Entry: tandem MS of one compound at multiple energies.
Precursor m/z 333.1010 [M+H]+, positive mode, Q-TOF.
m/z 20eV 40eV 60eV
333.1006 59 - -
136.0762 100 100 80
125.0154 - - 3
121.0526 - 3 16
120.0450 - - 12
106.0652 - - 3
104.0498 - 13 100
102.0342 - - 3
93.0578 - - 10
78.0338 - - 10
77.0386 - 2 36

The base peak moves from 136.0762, C8H10NO+, at the lowest energy to 104.0498, C7H6N+, at the highest.
Q: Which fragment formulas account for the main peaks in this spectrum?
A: 136.0762 C8H10NO+; 120.0450 C7H6NO+; 104.0498 C7H6N+; 93.0578 C6H7N+; 78.0338 C5H4N+; 77.0386 C6H5+
Q: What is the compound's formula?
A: C17H17ClN2O3
Q: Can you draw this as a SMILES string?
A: COc1cc(CCNC(=O)C2COc3ccc(Cl)cc32)ccn1
